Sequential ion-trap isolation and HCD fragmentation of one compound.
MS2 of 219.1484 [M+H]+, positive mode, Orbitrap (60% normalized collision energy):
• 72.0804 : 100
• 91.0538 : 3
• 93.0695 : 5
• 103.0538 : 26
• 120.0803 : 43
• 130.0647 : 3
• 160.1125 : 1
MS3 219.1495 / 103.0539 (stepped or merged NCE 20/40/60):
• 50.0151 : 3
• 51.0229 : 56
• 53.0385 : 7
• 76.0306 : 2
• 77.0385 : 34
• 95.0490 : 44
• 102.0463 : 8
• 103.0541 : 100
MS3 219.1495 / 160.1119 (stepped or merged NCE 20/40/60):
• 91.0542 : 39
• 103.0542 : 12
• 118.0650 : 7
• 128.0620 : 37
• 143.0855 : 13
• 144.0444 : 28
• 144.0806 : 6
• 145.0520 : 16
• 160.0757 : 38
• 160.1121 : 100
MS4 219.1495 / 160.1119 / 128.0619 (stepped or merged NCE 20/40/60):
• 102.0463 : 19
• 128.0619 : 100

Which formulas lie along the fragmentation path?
C13H19N2O+, minus C5H12N2O gives C8H7+
C13H19N2O+, minus C2H5NO gives C11H14N+, minus CH6N gives C10H8+
Question: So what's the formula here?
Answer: C13H18N2O
Question: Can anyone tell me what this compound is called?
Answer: (5R)-(+)-2,2,3-Trimethyl-5-benzyl-4-imidazolidinone
Question: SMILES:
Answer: CN1C(=O)C(Cc2ccccc2)NC1(C)C
